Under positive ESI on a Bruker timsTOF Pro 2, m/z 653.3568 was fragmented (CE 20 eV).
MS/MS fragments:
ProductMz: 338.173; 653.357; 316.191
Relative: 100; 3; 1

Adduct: [2M+Na]+
Formula: C19H25NO3
